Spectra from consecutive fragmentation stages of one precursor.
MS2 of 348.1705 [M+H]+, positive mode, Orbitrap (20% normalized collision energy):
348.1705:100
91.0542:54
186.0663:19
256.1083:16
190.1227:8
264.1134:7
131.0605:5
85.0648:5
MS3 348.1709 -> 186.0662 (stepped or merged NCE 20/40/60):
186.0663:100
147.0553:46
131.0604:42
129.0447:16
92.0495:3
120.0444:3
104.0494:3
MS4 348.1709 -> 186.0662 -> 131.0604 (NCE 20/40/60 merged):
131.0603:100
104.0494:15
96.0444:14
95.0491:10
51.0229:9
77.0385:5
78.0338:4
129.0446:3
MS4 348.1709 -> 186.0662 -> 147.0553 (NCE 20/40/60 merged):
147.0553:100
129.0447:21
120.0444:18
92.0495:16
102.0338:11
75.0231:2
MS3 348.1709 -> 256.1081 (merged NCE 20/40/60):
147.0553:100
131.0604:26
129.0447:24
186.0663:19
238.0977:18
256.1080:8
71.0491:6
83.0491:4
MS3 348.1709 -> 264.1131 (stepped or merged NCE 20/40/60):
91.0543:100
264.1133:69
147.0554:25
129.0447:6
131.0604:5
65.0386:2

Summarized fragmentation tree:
C21H22N3O2+ -(C11H14O)-> C10H8N3O+ -(C2HNO)-> C8H7N2+
C21H22N3O2+ -(C11H14O)-> C10H8N3O+ -(C2HN)-> C8H7N2O+
C21H22N3O2+ -(C7H8)-> C14H14N3O2+
C21H22N3O2+ -(C5H8O)-> C16H14N3O+
State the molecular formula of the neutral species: C21H21N3O2. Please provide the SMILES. O=C(c1nccc2cccnc12)N(Cc1ccccc1)CC1CCCO1.
